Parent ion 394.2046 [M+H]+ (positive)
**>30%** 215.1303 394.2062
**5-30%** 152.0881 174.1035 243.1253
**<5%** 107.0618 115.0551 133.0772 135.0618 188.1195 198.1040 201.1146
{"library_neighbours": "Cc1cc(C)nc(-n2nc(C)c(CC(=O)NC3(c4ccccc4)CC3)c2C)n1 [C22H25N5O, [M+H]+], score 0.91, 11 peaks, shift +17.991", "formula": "C22H24FN5O", "groups": "amide, benzene ring, pyrazole, pyrimidine, aryl fluoride", "smiles": "c1(CC(=O)NC2(c3ccccc3F)CC2)c(C)nn(-c2nc(C)cc(C)n2)c1C", "instrument": "Bruker timsTOF Pro 2", "collision_energy": "20/40/60 eV combined", "ccs": "200.4"}
